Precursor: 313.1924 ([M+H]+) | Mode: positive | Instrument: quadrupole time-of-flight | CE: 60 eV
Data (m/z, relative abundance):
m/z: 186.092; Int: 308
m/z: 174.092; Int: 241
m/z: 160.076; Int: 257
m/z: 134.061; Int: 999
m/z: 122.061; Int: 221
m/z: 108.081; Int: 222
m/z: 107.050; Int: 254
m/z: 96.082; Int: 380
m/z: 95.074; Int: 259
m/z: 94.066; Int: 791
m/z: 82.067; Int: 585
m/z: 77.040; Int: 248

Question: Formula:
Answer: C19H24N2O2
Question: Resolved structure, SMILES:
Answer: Cc1cccc2nc(C3CCN(CC4=CCCOC4)CC3)oc12
Question: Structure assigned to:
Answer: 2-{1-[(5,6-dihydro-2H-pyran-3-yl)methyl]piperidin-4-yl}-7-methyl-1,3-benzoxazole
